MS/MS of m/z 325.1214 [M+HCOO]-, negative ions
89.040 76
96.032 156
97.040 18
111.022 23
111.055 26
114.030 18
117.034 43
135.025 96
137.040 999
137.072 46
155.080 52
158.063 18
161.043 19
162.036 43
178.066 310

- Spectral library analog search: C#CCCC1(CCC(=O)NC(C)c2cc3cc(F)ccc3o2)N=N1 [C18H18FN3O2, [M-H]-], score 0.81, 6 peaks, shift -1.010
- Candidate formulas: C16H21ClO2 (+0.7 ppm), C14H17FN2O3 (+3.1 ppm), C12H19F3N2S (+3.9 ppm), C14H20N2O2S (-4.8 ppm), C9H20N4O4S (+9.5 ppm); 25 CHNOPSFCl formulas within 10 ppm
- Based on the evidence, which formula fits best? C14H17FN2O3
- Structure, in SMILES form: CC(O)CNC(=O)NC(C)c1cc2cccc(F)c2o1
- Which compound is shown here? 1-[1-(7-fluoro-1-benzofuran-2-yl)ethyl]-3-[(2R)-2-hydroxypropyl]urea
- Which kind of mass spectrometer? Bruker timsTOF Pro 2
- Energy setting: 60 eV
- CCS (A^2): 188.8
